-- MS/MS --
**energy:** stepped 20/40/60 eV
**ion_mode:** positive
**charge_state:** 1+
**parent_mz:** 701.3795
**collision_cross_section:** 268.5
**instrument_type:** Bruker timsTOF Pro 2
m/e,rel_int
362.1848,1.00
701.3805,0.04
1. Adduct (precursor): [2M+Na]+
2. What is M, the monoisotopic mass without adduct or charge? 339.1947
3. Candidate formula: C20H25N3O2
4. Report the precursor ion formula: C40H50N6NaO4+
